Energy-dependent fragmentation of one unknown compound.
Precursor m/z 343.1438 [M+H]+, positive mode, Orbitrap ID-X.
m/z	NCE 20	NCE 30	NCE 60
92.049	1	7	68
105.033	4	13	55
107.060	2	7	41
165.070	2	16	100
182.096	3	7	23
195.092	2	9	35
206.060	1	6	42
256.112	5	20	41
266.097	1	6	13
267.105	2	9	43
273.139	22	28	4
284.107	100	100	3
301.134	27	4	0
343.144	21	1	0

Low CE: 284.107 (C20H14NO+) most intense. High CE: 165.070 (C13H9+) most intense.
FRAGMENTS: 301.134 C20H17N2O+, 284.107 C20H14NO+, 273.139 C19H17N2+, 267.105 C20H13N+, 266.097 C20H12N+, 256.112 C19H14N+, 206.060 C14H8NO+, 182.096 C13H12N+
FORMULA: C22H18N2O2
SMILES: CC1=NN(c2ccccc2)C(=O)C(c2ccccc2)(c2ccccc2)O1
NAME: 2-methyl-4,6,6-triphenyl-4H-1,3,4-oxadiazin-5(6H)-one
